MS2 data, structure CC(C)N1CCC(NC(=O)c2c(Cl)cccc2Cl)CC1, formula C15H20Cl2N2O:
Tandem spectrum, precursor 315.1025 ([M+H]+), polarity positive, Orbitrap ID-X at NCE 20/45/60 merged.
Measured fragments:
mz <- c(42.034, 55.054, 56.049, 67.054, 84.081, 126.128, 172.956, 315.103)
intensity <- c(5, 18, 34, 5, 66, 100, 50, 84)
annotation <- c("C2H4N+", "C4H7+", "C3H6N+", "C5H7+", "C5H10N+", "C8H16N+", "C7H3Cl2O+", "C15H21Cl2N2O+")
